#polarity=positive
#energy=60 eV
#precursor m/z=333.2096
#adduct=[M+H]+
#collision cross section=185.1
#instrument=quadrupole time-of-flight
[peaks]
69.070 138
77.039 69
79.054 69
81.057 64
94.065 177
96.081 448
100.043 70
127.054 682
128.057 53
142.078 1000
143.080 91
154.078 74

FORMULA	C18H25FN4O
SMILES	c1nc(CC)c(F)c(NC23CCC2CN(C(=O)C2CCCC2)C3)n1
NAME	3-cyclopentanecarbonyl-N-(6-ethyl-5-fluoropyrimidin-4-yl)-3-azabicyclo[3.2.0]heptan-1-amine
